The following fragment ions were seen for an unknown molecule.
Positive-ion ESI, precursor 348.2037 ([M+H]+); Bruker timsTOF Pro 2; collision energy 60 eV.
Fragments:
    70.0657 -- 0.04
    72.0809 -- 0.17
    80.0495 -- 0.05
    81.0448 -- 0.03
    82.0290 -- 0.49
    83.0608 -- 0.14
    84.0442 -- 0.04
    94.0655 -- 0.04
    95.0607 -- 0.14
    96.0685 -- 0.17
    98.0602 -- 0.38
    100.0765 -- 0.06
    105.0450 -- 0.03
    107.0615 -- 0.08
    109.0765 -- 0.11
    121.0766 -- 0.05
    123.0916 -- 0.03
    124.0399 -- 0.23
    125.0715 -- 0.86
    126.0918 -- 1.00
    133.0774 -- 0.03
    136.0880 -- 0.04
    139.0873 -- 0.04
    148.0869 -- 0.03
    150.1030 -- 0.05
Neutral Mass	347.1957
Precursor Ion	C17H26N5O3+
Fragments	126.0918 C7H12NO+, 125.0715 C6H9N2O+, 82.0290 C4H4NO+
Formula	C17H25N5O3
Smiles	CCN1CCOC(CNC(=O)c2c(C)noc2C)C1c1ccnn1C
